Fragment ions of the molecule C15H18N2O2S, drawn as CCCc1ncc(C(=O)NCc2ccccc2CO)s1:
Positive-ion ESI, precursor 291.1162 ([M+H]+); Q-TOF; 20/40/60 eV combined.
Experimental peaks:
77.0397 3 C6H5+
83.9910 3 C3H2NS+
86.0067 2 C3H4NS+
91.0551 6 C7H7+
93.0711 2 C7H9+
99.0144 50 C4H5NS+
115.0550 3
118.0660 7 C8H8N+
126.0379 36 C6H8NS+
128.0557 43
146.0609 5 C9H8NO+
154.0326 54 C7H8NOS+
161.0428 9
171.0599 4 C7H11N2OS+
230.1006 19
273.1061 12 C15H17N2OS+
291.1166 100 C15H19N2O2S+
